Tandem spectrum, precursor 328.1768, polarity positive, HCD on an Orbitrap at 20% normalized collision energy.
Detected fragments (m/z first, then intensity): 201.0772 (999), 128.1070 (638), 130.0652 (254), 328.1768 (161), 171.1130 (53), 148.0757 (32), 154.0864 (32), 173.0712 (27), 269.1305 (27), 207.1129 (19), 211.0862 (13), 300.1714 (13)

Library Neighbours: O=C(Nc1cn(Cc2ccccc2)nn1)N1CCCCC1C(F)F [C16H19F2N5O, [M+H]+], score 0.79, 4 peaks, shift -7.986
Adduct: [M+H]+
Neutral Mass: 327.1695
Formula: C17H21N5O2
Smiles: O=C(NCc1cn(-c2ccccc2)nn1)N1CCC2(CCOC2)C1
